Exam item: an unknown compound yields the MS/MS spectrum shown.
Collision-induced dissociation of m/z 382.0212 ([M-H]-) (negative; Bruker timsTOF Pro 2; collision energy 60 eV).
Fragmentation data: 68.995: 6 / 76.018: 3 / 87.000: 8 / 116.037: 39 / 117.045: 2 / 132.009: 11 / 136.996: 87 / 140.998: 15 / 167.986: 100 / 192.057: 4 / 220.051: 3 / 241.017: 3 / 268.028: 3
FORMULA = C16H9ClF3N3O3
SMILES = O=C(Nc1cccc(Cl)c1O)c1ccc(-c2noc(C(F)(F)F)n2)cc1
